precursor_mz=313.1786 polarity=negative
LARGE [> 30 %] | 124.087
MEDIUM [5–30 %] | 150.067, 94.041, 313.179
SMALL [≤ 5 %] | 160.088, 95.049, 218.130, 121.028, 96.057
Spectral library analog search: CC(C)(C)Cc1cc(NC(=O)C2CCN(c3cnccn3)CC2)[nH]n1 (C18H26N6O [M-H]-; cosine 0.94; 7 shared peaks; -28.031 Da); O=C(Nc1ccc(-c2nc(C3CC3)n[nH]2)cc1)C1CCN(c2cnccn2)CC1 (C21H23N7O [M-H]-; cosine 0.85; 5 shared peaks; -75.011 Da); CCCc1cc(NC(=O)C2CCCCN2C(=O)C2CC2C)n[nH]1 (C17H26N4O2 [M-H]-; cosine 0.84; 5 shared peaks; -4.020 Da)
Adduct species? [M-H]-
Composition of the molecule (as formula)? C16H22N6O
Peak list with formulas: 218.130 C12H16N3O-, 160.088 C9H10N3-, 150.067 C7H8N3O-, 124.087 C6H10N3-, 95.049 C6H7O-, 94.041 C4H4N3-
What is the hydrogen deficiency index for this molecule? 9
Which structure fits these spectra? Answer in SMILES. C1CC(C(=O)Nc2cc(CCC)[nH]n2)CCN1c1cnccn1
Instrument: Bruker timsTOF Pro 2
CE: 40 eV
Collision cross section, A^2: 185.6
